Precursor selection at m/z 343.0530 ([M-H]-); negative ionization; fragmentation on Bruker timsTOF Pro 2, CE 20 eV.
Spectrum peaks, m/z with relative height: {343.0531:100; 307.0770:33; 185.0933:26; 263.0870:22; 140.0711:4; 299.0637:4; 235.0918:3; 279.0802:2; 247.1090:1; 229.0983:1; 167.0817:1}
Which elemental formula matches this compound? C14H17ClN2O4S. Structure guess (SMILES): O=C(O)CN1CCCCC(NC(=O)Cc2ccc(Cl)s2)C1=O.
